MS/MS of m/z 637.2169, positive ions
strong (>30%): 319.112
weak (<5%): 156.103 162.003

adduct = [2M+H]+
formula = C16H18N2O3S
precursor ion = C32H37N4O6S2+
fragments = 156.103 C8H14NO2+
rdbe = 9
groups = carboxylic acid, amide, pyridine, piperidine, thiophene
smiles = O=C(O)CCC1CCCCN1C(=O)c1cnc2ccsc2c1
instrument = Bruker timsTOF Pro 2
collision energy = stepped 20/40/60 eV
ccs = 240.7
